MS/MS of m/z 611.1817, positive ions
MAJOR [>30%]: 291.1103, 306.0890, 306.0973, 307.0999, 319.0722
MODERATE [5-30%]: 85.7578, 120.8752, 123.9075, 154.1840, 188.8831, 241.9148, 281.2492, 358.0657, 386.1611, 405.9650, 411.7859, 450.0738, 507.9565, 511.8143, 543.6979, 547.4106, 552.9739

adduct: [2M+H]+
formula: C16H13F2NO3
instrument: Bruker timsTOF Pro 2
collision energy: 40 eV
ccs: 221.6
